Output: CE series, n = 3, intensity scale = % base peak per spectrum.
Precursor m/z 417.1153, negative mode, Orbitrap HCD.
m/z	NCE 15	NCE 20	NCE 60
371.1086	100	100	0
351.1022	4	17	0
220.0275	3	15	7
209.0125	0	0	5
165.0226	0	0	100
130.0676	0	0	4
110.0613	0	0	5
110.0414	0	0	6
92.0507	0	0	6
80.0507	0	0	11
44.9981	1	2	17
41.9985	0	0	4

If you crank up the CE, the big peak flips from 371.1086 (C16H18ClF2N4O2-) to 165.0226 (C8H6ClN2-).
adduct: [M+HCOO]-
fragments: 371.1086 C16H18ClF2N4O2-; 351.1022 C16H17ClFN4O2-; 220.0275 C10H7ClN3O-; 165.0226 C8H6ClN2-; 80.0507 C5H6N-
formula: C16H19ClF2N4O2
smiles: Cn1c(CNC(=O)N2CCC(F)(F)C(CO)C2)nc2cccc(Cl)c21
